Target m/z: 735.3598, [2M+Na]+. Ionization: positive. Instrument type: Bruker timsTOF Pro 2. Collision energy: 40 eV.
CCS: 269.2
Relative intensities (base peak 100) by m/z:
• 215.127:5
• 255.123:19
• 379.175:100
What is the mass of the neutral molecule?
356.1848
Identify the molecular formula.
C19H24N4O3
Which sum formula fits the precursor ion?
C38H48N8NaO6+
Interpreted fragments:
379.175 C19H24N4NaO3+, 215.127 C10H16N4Na+
Proper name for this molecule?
1-{2-[6-(dimethylamino)pyridazin-3-yl]pyrrolidin-1-yl}-2-(2-methoxyphenoxy)ethan-1-one
Annotation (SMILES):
COc1ccccc1OCC(=O)N1CCCC1c1ccc(N(C)C)nn1
